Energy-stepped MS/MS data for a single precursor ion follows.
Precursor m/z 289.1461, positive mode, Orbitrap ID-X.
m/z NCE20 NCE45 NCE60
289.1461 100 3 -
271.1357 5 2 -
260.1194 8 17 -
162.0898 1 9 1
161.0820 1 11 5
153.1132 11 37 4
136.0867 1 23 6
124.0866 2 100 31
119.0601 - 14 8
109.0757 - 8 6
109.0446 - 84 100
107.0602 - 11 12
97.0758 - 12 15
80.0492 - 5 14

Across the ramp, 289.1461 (C15H18FN4O+) is the base peak at the low end and 109.0446 (C7H6F+) at the high end.
Question: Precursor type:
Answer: [M+H]+
Question: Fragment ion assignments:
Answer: 260.1194 C14H15FN3O+, 161.0820 C8H9N4+, 153.1132 C7H13N4+, 136.0867 C7H10N3+, 124.0866 C6H10N3+, 119.0601 C7H7N2+, 109.0446 C7H6F+, 107.0602 C6H7N2+
Question: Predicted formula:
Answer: C15H17FN4O
Question: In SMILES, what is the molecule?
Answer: O=C(Cc1cccc(F)c1)Nc1cn[nH]c1C1CCNC1
